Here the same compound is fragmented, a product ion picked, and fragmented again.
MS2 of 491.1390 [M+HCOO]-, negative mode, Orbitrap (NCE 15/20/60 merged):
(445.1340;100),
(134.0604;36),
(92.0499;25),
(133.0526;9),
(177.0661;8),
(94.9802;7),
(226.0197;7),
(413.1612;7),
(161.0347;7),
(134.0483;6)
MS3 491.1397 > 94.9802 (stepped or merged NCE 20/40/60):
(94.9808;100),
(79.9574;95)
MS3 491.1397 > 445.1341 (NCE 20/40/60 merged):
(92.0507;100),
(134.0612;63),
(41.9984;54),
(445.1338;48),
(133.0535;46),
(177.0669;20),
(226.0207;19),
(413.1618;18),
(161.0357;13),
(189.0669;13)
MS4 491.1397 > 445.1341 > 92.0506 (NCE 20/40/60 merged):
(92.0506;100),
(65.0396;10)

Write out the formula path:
C25H23N4O5S- -(CH2O2)-> C24H21N4O3S- -(C18H15N3O3S)-> C6H6N-
FORMULA: C24H22N4O3S
SMILES: C(NC(=O)c1ccc(NC(C)=O)cc1)c1ccc2c(c1)Sc1ncccc1C(=O)N2CC
NAME: 4-ACETAMIDO-N-[(6-ETHYL-5-OXO-5,6-DIHYDROPYRIDO[2,3-B][1,5]BENZOTHIAZEPIN-9-YL)METHYL]BENZAMIDE
